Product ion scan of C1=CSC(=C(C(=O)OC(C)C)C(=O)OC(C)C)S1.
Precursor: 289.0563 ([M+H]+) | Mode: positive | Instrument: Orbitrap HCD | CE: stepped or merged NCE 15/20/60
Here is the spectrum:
247.0093 8
228.9986 87
204.9624 7
186.9517 58
170.9569 33
142.9619 100
114.9669 14
70.9948 23
